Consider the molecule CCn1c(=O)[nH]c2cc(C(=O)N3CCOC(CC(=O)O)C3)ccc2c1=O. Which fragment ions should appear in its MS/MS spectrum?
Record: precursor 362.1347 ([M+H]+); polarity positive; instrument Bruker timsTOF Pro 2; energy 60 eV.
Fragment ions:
-----
  mz 78.0347 intens 7 C5H4N+
  mz 86.0599 intens 3 C4H8NO+
  mz 90.0341 intens 25
  mz 105.0449 intens 81
  mz 106.0290 intens 32 C6H4NO+
  mz 118.0292 intens 100
  mz 133.0402 intens 88 C7H5N2O+
  mz 133.0769 intens 2 C8H9N2+
  mz 146.0360 intens 2
  mz 161.0349 intens 91 C8H5N2O2+
  mz 161.0713 intens 76 C9H9N2O+
  mz 189.0306 intens 2 C9H5N2O3+
  mz 189.0666 intens 60 C10H9N2O2+
  mz 217.0616 intens 21 C11H9N2O3+
  mz 217.0731 intens 4
-----
CCS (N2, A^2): 186.6
